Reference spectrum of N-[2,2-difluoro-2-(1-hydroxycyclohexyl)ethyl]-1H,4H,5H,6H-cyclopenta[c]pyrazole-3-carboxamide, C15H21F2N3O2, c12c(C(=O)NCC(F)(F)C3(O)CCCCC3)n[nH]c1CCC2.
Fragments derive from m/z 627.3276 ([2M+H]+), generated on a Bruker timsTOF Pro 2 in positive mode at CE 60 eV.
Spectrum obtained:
| m/z | rel. int. | ion |
|---|---|---|
| 125.077 | 4 |  |
| 135.056 | 100 |  |
| 142.104 | 4 | C8H13FN+ |
| 152.082 | 15 | C7H10N3O+ |
| 164.083 | 7 |  |
| 256.145 | 11 |  |
| 259.125 | 3 |  |
| 276.151 | 38 | C15H19FN3O+ |
| 314.168 | 10 | C15H22F2N3O2+ |
Ion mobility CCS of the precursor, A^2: 263.6
